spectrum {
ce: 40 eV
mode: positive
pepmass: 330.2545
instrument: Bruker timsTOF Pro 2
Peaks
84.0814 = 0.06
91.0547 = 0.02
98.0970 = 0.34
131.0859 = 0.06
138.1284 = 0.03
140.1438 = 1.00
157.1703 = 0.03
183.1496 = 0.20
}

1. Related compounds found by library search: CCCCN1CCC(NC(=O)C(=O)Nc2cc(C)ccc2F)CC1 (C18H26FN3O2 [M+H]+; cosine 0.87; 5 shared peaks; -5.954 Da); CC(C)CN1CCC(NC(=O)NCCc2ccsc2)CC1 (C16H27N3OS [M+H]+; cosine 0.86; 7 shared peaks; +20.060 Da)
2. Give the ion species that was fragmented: [M+H]+
3. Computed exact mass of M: 329.2467
4. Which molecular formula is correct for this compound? C20H31N3O
5. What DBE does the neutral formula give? 7
6. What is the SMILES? CCCCN1CCC(NC(=O)NC2CC(c3ccccc3)C2)CC1
